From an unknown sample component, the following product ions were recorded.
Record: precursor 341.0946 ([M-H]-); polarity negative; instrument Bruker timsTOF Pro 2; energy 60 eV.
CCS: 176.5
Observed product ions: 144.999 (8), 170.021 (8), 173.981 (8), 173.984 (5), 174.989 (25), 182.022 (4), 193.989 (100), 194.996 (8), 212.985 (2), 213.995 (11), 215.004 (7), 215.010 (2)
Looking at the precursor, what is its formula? C16H16F3N2OS-. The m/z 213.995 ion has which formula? C9H3F3NS-. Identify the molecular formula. C16H17F3N2OS. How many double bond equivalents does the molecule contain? 8. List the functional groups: amide; nitrile; thioether; benzene ring; piperidine; trifluoromethyl. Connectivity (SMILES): c1(C(F)(F)F)cc(SCC(=O)N2CCC(C)CC2)ccc1C#N.
